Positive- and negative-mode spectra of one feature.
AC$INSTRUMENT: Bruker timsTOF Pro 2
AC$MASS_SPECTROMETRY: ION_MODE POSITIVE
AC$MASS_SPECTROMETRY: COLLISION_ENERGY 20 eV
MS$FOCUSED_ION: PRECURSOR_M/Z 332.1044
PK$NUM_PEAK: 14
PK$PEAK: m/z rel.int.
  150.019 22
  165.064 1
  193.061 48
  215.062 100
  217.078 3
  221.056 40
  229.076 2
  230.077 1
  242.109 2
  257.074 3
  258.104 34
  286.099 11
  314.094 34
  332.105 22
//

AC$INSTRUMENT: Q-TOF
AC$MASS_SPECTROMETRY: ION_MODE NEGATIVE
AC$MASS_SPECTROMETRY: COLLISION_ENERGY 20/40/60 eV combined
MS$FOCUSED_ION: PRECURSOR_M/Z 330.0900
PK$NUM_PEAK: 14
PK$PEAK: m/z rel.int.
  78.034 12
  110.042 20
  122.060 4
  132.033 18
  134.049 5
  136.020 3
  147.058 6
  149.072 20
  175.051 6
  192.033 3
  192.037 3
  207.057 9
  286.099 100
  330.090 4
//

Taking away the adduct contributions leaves 331.0971 from 332.1044 as [M+H]+; 331.0973 from 330.0900 as [M-H]-.
Q: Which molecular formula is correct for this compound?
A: C16H14FN3O4
Q: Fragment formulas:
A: from the [M-H]- precursor, 286.099 C15H13FN3O2-, 149.072 C8H9N2O-, 132.033 C7H4N2O-, 110.042 C6H5FN-, 78.034 C5H4N-
Q: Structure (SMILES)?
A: CN(CC(=O)Nc1cccc(F)c1)C(=O)c1ccc(C(=O)O)nc1
